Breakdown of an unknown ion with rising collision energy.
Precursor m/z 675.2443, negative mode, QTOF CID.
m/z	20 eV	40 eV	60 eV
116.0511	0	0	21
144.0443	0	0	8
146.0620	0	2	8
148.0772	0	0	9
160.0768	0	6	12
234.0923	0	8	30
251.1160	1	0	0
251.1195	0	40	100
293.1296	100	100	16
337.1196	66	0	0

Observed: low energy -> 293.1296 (C18H17N2O2-) base peak; high energy -> 251.1195 (C16H15N2O-) base peak.
{"adduct": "[2M-H]-", "formula": "C19H18N2O4", "smiles": "c1ccc(C(NC(=O)C2Cc3ccccc3N2C(C)=O)C(=O)O)cc1", "name": "2-{[(2S)-1-acetyl-2,3-dihydro-1H-indol-2-yl]formamido}-2-phenylacetic acid"}
